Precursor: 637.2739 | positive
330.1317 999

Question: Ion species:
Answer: [2M+Na]+
Question: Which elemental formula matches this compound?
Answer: C16H21NO5
Question: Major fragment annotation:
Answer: 330.1317 C16H21NNaO5+
Question: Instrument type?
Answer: Bruker timsTOF Pro 2
Question: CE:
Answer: 40 eV
Question: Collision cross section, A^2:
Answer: 239.8
